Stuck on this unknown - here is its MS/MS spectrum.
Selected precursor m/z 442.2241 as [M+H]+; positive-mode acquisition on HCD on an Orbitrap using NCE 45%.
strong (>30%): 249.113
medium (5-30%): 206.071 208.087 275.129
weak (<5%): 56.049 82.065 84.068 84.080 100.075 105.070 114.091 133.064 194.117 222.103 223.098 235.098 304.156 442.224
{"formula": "C26H27N5O2", "smiles": "N1(CC(O)COc2ccccc2)CCN(c2nc(-c3cccnc3)nc3ccccc23)CC1"}
